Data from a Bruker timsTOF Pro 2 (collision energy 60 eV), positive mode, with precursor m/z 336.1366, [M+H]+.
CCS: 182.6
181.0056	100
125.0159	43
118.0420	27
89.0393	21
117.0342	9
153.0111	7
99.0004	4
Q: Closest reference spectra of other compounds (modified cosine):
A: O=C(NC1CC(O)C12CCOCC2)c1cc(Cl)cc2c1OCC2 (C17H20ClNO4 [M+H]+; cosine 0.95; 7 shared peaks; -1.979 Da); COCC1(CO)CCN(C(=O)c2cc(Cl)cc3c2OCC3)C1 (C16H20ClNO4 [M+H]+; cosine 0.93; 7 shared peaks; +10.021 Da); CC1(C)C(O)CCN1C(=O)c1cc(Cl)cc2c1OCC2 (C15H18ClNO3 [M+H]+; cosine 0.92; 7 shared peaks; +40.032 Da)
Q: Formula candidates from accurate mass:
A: C18H22ClNO3 (+1.5 ppm), C8H20ClF2N7O3 (+2.7 ppm), C12H20F2N5O2P (-8.8 ppm), C11H21N5O5S (+8.9 ppm), C13H20ClF2N5O (-9.3 ppm); 58 CHNOPSFCl formulas within 10 ppm
Q: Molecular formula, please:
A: C18H22ClNO3
Q: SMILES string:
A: N1(C(=O)c2cc(Cl)cc3c2OCC3)CCC(OC2CCC2)CC1
